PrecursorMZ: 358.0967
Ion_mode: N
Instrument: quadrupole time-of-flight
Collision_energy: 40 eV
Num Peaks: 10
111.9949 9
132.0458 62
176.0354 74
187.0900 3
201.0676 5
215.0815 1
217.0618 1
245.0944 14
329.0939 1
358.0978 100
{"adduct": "[M-H]-", "formula": "C18H18ClN3O3", "smiles": "c1(Cl)ccc(C(=O)Nc2ccc(C)c(C(=O)N3CCOCC3)c2)nc1", "name": "5-chloro-N-[4-methyl-3-(morpholine-4-carbonyl)phenyl]pyridine-2-carboxamide"}
